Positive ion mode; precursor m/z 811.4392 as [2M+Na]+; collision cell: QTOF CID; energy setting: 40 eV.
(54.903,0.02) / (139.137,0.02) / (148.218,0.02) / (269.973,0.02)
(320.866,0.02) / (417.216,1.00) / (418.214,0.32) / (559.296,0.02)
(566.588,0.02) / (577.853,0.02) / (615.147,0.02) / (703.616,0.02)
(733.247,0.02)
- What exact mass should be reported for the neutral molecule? 394.2256
- Determine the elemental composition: C24H30N2O3
- Which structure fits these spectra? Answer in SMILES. CC(=O)N1CCC(NC(=O)C(Oc2cccc(C(C)C)c2)c2ccccc2)CC1
- Proper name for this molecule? N-(1-acetylpiperidin-4-yl)-2-phenyl-2-[3-(propan-2-yl)phenoxy]acetamide
